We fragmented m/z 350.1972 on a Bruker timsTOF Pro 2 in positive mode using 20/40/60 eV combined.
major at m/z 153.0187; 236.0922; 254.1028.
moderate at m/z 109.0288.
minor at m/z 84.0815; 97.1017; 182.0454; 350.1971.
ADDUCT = [M+H]+
FORMULA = C19H27NO5
FRAGMENTS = 254.1028 C12H16NO5+; 236.0922 C12H14NO4+; 182.0454 C8H8NO4+; 153.0187 C7H5O4+; 109.0288 C6H5O2+; 97.1017 C7H13+
NAME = 3-methyl-5-{4-[(4-methylcyclohexyl)oxy]piperidine-1-carbonyl}furan-2-carboxylic acid
SMILES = Cc1cc(C(=O)N2CCC(OC3CCC(C)CC3)CC2)oc1C(=O)O
